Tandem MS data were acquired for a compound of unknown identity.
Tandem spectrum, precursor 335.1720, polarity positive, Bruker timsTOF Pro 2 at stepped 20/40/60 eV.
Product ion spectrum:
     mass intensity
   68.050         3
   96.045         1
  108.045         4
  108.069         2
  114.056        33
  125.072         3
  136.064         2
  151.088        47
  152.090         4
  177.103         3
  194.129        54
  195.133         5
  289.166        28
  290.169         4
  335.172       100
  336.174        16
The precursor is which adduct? [M+H]+. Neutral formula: C16H22N4O4. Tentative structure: COc1ccnc(N2CCN(C(=O)C3CCC(C(=O)O)N3)CC2)c1.
